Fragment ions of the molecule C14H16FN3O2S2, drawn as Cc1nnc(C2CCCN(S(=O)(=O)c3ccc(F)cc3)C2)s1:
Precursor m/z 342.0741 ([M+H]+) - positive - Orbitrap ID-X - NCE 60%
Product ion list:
57.057  12,
68.049  43,
82.065  26,
83.073  100,
99.013  6,
101.016  16,
113.039  19,
123.035  46,
126.037  8,
127.032  26,
141.048  9,
152.040  10,
153.048  19,
155.063  10,
158.991  49,
167.064  40
